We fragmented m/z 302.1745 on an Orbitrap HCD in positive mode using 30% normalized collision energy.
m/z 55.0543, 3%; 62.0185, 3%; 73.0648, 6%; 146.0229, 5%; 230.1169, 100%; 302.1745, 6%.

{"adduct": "[M+H]+", "formula": "C13H24ClN5O", "class": "Aminotriazines", "groups": "alcohol; aryl chloride", "name": "2-{[4-chloro-6-(hexylamino)-1,3,5-triazin-2-yl]amino}-2-methyl-1-propanol", "smiles": "CCCCCCNc1nc(Cl)nc(NC(C)(C)CO)n1"}
